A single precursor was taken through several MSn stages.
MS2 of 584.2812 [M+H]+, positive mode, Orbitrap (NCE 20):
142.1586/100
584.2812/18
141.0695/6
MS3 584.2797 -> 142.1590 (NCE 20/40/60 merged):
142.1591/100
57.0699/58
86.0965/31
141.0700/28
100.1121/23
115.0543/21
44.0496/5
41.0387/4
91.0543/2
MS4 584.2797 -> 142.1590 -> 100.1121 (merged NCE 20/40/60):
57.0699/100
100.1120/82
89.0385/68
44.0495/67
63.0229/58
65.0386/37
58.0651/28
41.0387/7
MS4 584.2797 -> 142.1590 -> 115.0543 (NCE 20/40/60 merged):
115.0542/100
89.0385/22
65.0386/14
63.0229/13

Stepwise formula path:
C33H44Cl2N3O2+ -(C24H24Cl2N2O2)-> C9H20N+ -(C3H6)-> C6H14N+
C33H44Cl2N3O2+ -(C24H24Cl2N2O2)-> C9H20N+ -(H13N)-> C9H7+
Formula	C33H43Cl2N3O2
Smiles	CC(C)CN(CC(=O)N1CCN(CC(OCc2ccc3ccccc3c2)c2ccc(Cl)cc2Cl)CC1)CC(C)C
